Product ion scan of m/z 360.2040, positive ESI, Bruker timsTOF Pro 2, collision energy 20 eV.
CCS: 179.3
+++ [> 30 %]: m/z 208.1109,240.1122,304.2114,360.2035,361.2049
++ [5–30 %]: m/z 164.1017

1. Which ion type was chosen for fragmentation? [M+H]+
2. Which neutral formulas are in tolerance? C18H25N5O3 (+2.7 ppm), C13H23F2N9O (-7.3 ppm), C16H24F3N5O (+9.5 ppm); 40 CHNOPSFCl formulas within 10 ppm
3. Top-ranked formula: C18H25N5O3
4. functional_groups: tertiary amine; pyrazole
5. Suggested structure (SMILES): Cn1nccc1C1OCCC1CN1CC(OCc2nc(C3CC3)no2)C1
